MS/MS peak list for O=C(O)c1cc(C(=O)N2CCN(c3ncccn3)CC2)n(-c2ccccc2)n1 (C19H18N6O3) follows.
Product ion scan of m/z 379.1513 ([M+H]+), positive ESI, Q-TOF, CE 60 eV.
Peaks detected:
5-30%	79.0289 89.0386 96.0556 104.0258 114.0341 115.0543 141.0454 142.0524 144.0450 146.0243 148.0876 149.0828 169.0404 171.0561
above 30% of base peak	77.0384 116.0497 122.0715 143.0609 197.0352 215.0456
CCS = 188.4
